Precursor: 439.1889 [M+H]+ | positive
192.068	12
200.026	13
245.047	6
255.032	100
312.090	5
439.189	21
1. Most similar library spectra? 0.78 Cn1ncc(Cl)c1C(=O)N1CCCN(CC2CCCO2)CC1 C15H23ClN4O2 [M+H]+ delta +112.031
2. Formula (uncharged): C24H27ClN4O2
3. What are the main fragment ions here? 312.090 C17H15ClN3O+, 255.032 C14H8ClN2O+, 192.068 C13H8N2+
4. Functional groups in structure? amide, tertiary amine, benzene ring, imidazole, aryl chloride
5. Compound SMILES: O=C(c1ccc2ncn(-c3ccc(Cl)cc3)c2c1)N1CCCN(CC2CCCO2)CC1
6. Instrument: Orbitrap ID-X
7. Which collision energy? merged NCE 20/30/45/60
